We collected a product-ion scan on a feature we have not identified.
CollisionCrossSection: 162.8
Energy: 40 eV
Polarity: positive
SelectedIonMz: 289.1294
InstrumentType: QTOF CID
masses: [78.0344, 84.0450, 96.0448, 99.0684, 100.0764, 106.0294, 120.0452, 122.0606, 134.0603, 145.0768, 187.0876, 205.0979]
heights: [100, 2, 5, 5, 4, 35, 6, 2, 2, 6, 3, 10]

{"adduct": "[M+H]+", "formula": "C14H16N4O3", "smiles": "C(=O)(c1ccccn1)N1CCOC(C)C1c1nc(C)no1"}
